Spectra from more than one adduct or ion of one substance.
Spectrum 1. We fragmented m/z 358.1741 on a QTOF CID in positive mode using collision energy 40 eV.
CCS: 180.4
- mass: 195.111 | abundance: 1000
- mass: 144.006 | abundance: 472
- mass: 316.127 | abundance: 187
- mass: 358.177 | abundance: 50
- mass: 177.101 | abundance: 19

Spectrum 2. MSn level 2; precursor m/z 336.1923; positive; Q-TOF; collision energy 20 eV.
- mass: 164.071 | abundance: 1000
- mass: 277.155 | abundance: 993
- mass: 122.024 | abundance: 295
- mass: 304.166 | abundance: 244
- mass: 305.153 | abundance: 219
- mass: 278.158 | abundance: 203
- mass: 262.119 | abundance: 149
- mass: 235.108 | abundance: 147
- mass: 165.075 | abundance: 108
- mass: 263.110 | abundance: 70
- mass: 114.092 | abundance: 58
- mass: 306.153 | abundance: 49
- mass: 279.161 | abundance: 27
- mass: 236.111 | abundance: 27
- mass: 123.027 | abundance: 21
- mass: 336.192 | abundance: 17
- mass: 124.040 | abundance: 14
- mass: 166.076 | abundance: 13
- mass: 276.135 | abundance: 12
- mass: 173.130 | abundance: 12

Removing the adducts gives 335.1849 from 358.1741 as [M+Na]+, 335.1850 from 336.1923 as [M+H]+.
Question: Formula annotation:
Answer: C17H25N3O4
Question: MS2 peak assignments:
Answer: from the [M+Na]+ precursor, 316.127 C14H19N3NaO4+, 195.111 C8H16N2NaO2+, 144.006 C6H3NNaO2+
Question: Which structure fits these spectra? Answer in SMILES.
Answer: C(OC)C1(C(=O)NC)CCCN1C(=O)c1cccnc1OC(C)C
Question: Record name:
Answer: 2-(methoxymethyl)-N-methyl-1-[2-(propan-2-yloxy)pyridine-3-carbonyl]pyrrolidine-2-carboxamide
